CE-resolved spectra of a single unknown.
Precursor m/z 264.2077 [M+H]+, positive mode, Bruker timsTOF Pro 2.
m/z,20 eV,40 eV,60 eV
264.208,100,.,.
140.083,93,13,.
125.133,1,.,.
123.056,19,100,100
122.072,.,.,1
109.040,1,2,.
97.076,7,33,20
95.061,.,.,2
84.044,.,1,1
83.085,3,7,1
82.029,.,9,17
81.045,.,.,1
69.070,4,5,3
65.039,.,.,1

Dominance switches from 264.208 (C15H26N3O+) to 123.056 (C6H7N2O+) across the collision energy range.
Annotate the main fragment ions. 140.083 C6H10N3O+, 123.056 C6H7N2O+, 97.076 C5H9N2+, 82.029 C4H4NO+
Chemical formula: C15H25N3O
What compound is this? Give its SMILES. CCC(NC(=O)c1cnn(C)c1C)C1CCCCC1
